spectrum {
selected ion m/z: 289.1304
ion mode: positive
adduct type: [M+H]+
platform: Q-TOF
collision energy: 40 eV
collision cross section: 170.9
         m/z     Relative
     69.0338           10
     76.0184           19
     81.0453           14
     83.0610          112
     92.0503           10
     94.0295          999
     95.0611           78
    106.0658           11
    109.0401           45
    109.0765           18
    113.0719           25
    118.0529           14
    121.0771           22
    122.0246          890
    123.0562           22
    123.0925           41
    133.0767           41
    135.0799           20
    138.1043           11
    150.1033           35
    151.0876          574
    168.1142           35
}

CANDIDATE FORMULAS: C8H22Cl2N6O (-0.3 ppm), C14H16N4O3 (+3.1 ppm), C14H19ClF2N2 (+9.2 ppm); 28 CHNOPSFCl formulas within 10 ppm
FORMULA: C14H16N4O3
RDBE: 9
SMILES: c1(O)cncc(C(=O)NC2CCOC2c2ccnn2C)c1
